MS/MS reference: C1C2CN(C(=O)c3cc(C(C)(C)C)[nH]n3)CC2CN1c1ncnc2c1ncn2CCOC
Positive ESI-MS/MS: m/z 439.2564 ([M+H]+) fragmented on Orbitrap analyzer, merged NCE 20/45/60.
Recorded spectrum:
S (over 30%): 169.0972	289.1775 [C14H21N6O+]	439.2558 [C22H31N8O2+]. M (5 to 30%): 151.0866 [C8H11N2O+]	179.0928 [C8H11N4O+]	244.1195 [C12H14N5O+]. W (up to 5%): 220.1190 [C10H14N5O+].
